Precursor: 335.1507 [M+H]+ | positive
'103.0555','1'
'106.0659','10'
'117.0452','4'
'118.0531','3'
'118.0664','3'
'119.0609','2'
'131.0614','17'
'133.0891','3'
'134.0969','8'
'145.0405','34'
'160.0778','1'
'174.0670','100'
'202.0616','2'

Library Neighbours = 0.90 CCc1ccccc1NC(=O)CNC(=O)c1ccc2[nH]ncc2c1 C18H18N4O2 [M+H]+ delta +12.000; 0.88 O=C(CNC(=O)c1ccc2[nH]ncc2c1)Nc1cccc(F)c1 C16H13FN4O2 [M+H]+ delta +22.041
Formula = C19H18N4O2
Rdbe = 13
Smiles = n1cc2cc(C(=O)NCC(=O)N3CCCc4ccccc43)ccc2[nH]1
Instrument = Bruker timsTOF Pro 2
Collision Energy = 40 eV
Ccs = 198.9
